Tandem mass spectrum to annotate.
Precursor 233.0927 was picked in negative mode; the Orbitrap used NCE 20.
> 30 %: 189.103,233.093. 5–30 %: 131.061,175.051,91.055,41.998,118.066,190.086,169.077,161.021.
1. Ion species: [M-H]-
2. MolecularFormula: C12H14N2O3
3. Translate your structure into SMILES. C1(c2ccccc2)CCN(CC(=O)O)C(=O)N1
